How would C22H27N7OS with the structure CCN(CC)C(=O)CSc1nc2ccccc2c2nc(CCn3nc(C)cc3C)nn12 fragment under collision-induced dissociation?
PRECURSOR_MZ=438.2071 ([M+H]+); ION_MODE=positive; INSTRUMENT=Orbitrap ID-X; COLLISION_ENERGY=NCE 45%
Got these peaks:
72.0441	5
72.0805	4
74.0961	5
100.0754	8
130.0682	13
188.0275	8
197.0821	4
241.0540	45
269.0491	100
274.0770	17
301.0640	9
342.1379	16
